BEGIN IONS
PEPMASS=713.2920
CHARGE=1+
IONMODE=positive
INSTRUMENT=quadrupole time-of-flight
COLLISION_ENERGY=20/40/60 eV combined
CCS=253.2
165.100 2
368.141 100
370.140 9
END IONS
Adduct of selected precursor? [2M+Na]+. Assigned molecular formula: C18H23N3O2S. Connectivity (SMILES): c1ccc2scc(C(C)NC(=O)N3CCCN(C(C)=O)CC3)c2c1.
